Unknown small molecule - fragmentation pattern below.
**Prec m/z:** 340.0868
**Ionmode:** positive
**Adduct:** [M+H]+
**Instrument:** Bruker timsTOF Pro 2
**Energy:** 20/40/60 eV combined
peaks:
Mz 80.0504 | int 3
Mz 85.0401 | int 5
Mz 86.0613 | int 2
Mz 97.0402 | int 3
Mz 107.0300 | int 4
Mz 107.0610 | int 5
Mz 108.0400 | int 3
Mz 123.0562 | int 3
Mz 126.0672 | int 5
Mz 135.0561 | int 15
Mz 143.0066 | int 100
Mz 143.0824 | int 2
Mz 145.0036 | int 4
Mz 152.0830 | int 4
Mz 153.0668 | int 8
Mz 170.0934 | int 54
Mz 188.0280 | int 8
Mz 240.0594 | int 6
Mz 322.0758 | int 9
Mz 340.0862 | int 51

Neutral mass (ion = [M+H]+): 340.0868 - 1.0073 = 339.0795 Da.
Accurate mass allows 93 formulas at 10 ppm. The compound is C15H15ClFN3O3 (+2.7 ppm, 9 rings plus double bonds).
Fragment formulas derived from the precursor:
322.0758 C15H14ClFN3O2+, loss of water (H2O)
240.0594 C12H12ClFNO+, loss of C3H4N2O2
188.0280 C8H8ClFNO+, loss of C7H8N2O2
143.0066 C7H5ClF+, loss of C8H11N3O3
107.0300 C7H4F+, loss of C8H12ClN3O3
85.0401 C3H5N2O+, loss of C12H11ClFNO2
What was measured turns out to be c1n[nH]cc1OC1COCC1NC(=O)Cc1ccc(F)cc1Cl, i.e. C15H15ClFN3O3.
